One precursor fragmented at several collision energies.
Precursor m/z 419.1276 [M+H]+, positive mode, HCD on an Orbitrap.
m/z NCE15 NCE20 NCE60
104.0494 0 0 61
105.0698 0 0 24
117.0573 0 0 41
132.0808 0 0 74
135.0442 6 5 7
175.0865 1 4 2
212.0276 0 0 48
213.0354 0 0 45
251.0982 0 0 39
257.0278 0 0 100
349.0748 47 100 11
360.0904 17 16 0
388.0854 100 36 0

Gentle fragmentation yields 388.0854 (C19H16ClFN3O3+) as the main ion, while stronger fragmentation makes 257.0278 (C14H7ClFN2+) the main ion.
FRAGMENTS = 388.0854 C19H16ClFN3O3+; 360.0904 C18H16ClFN3O2+; 257.0278 C14H7ClFN2+; 251.0982 C16H12FN2+; 212.0276 C10H8ClFNO+; 132.0808 C9H10N+; 104.0494 C7H6N+
FORMULA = C20H20ClFN4O3
SMILES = CNC(=O)CNC(=O)c1cccc(NC2CCN(c3ccc(Cl)c(F)c3)C2=O)c1
